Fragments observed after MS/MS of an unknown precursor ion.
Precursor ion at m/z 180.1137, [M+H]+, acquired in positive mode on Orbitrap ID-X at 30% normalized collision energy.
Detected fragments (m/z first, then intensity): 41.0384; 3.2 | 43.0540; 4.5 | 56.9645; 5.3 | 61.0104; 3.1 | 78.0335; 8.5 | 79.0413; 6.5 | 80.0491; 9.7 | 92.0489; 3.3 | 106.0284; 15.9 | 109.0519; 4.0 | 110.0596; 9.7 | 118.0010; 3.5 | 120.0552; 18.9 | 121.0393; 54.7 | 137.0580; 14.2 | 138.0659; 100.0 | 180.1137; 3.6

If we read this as [M+H]+, the neutral should be 180.1137 - 1.0073 = 179.1064 Da.
2 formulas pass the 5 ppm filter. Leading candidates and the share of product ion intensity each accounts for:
C9H13N3O +3.1 ppm, 95%
C6H14FN3O2 -3.2 ppm, 3%
Fragment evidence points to C9H13N3O; deviation +3.1 ppm, 5 rings plus double bonds.
Fragment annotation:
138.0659 C6H8N3O+, loss of propene (C3H6)
137.0580 C6H7N3O+, loss of C3H7
121.0393 C6H5N2O+, loss of C3H9N
120.0552 C6H6N3+, loss of C3H8O
106.0284 C6H4NO+, loss of C3H10N2
80.0491 C5H6N+, loss of C4H8N2O
79.0413 C5H5N+, loss of C4H9N2O
78.0335 C5H4N+, loss of C4H10N2O
43.0540 C3H7+, loss of C6H7N3O
Assign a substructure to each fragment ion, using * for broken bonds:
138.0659 *NNC(=O)c1ccncc1
137.0580 *NNC(=O)c1ccncc1
121.0393 *NC(=O)c1ccncc1
106.0284 *C(=O)c1ccncc1
This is iproniazid (C9H13N3O): CC(C)NNC(=O)c1ccncc1
State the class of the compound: Organoheterocyclic compounds > Pyridines and derivatives > Pyridinecarboxylic acids and derivatives
